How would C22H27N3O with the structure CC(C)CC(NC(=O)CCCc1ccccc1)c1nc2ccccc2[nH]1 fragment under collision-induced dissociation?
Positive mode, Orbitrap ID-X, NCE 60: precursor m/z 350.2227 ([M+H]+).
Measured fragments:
Weak, ≤ 5 %: 147.0803; 172.0996
Medium, 5–30 %: 91.0539; 119.0601; 129.0696
Strong, > 30 %: 131.0602; 132.0680; 145.0759; 187.1230
